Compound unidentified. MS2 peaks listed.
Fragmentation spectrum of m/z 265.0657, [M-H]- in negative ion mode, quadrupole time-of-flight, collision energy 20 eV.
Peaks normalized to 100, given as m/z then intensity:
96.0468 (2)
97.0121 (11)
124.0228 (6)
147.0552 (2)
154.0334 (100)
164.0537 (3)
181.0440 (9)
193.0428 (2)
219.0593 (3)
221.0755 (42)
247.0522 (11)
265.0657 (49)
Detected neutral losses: CO2 (carbon dioxide) to 221.0755
Which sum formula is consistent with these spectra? C12H14N2O3S
Identify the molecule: 2-[N-cyclopropyl-1-(2-cyclopropyl-1,3-thiazol-4-yl)formamido]acetic acid
2D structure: s1cc(C(=O)N(CC(=O)O)C2CC2)nc1C1CC1
